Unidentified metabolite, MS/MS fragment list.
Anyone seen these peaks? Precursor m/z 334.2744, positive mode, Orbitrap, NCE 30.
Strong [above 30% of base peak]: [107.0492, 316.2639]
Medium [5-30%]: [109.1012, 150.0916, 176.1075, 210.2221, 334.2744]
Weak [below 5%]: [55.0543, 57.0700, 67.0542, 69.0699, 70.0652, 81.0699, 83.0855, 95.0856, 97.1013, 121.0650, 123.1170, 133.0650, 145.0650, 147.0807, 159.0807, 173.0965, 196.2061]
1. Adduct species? [M+H]+
2. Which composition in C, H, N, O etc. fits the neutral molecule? C21H35NO2
3. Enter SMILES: CCC(C)CC(C)C=CCCC(O)C(Cc1ccc(O)cc1)NC
4. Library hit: 4-[(E)-3-Hydroxy-8,10-dimethyl-2-(methylamino)dodec-6-enyl]phenol
